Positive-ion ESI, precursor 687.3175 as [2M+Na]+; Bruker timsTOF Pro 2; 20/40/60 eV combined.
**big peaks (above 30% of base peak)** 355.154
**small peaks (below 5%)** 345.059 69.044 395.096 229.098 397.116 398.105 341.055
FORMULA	C20H20N4O
GROUPS	amide; benzene ring
SMILES	O=C(CCn1cncn1)N1Cc2ccccc2C(c2ccccc2)C1
NAME	1-(4-phenyl-1,2,3,4-tetrahydroisoquinolin-2-yl)-3-(1H-1,2,4-triazol-1-yl)propan-1-one
